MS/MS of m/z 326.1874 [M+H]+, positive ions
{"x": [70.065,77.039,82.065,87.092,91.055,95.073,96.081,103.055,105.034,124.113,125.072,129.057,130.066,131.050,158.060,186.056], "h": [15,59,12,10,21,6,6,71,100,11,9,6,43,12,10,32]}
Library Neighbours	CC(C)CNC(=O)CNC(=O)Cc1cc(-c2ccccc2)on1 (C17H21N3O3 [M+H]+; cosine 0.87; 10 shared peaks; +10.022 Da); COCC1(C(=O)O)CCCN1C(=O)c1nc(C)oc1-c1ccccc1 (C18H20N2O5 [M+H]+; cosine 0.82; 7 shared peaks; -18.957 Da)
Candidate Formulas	C13H29Cl2N5 (+0.4 ppm), C18H28ClNO2 (-2.3 ppm), C19H23N3O2 (+3.4 ppm); 26 CHNOPSFCl formulas within 10 ppm
Formula	C19H23N3O2
Rdbe	10
Smiles	O=C(Cc1cc(-c2ccccc2)on1)NC1CCN(CC2CC2)C1
Instrument	Bruker timsTOF Pro 2
Collision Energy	60 eV
Ccs	187.1
